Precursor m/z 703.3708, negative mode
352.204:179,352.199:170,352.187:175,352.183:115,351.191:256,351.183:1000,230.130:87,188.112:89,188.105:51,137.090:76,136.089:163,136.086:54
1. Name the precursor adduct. [2M-H]-
2. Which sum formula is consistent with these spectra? C20H24N4O2
3. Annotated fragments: 351.183 C20H23N4O2-, 230.130 C13H16N3O-, 136.089 C7H10N3-
4. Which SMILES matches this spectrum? Cn1nc2c(c1NC(=O)C1CCN(C(=O)c3ccccc3)CC1)CCC2
5. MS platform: Bruker timsTOF Pro 2
6. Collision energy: 60 eV
7. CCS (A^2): 271.1
